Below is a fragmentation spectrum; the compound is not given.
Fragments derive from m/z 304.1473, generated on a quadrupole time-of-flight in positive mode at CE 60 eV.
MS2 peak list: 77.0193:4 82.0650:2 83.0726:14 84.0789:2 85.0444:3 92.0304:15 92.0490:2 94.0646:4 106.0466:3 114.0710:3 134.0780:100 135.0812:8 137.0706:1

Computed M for [M+H]+: 304.1473 - 1.0073 = 303.1400
29 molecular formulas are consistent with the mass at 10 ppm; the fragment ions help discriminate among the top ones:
C13H19F2N3O3 +1.9 ppm, 99%
C13H22FN3O2S -5.5 ppm, 97%
C11H16F3N7 -6.3 ppm, 99%
Explained-intensity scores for C13H19F2N3O3 and C11H16F3N7 are indistinguishable; the molecular formula is C13H19F2N3O3 (+1.9 ppm, RDBE 5).
Explained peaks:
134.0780 C6H10F2N+, loss of C7H10N2O3
94.0646 C6H8N+, loss of C7H12F2N2O3
92.0304 C3H4F2N+, loss of C10H16N2O3
85.0444 C5H6F+, loss of C8H14FN3O3
83.0726 C5H9N+, loss of C8H11F2N2O3
77.0193 C3H3F2+, loss of C10H17N3O3
Note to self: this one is COC1(c2nnc(CN3CCCC3C(F)F)o2)CCOC1, C13H19F2N3O3.
